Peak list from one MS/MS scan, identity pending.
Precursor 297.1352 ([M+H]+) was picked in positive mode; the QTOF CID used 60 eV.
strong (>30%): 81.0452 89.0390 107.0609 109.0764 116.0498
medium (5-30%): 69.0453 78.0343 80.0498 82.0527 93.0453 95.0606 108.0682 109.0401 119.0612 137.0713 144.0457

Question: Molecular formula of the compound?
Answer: C16H16N4O2
Question: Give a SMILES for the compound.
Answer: [nH]1ccnc1C1(NC(=O)c2ccc(C#N)cc2C)CCOC1
Question: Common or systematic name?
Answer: 4-cyano-N-[3-(1H-imidazol-2-yl)oxolan-3-yl]-2-methylbenzamide
